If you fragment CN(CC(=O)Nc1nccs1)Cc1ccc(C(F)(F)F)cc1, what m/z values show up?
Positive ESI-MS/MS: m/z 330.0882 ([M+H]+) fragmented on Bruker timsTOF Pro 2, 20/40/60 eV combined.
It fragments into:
[109.045, 11] <C7H6F+>|[159.043, 100] <C8H6F3+>|[202.085, 70] <C10H11F3N+>|[330.089, 16] <C14H15F3N3OS+>
